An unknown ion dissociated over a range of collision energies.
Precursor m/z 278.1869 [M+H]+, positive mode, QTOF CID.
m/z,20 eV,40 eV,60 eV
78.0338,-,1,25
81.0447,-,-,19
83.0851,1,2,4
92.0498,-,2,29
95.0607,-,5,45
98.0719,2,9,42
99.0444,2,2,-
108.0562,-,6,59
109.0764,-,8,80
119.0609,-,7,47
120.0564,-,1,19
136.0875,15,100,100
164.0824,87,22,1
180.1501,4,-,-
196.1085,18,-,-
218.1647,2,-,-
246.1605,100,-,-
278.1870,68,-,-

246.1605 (C14H20N3O+) dominates at low energy and 136.0875 (C7H10N3+) at high energy.
{"fragments": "246.1605 C14H20N3O+, 196.1085 C9H14N3O2+, 164.0824 C8H10N3O+, 136.0875 C7H10N3+, 120.0564 C6H6N3+, 119.0609 C7H7N2+, 109.0764 C6H9N2+, 108.0562 C5H6N3+", "formula": "C15H23N3O2", "smiles": "COC1CC1C(=O)Nc1cc(C)n(C2CCCCC2)n1"}
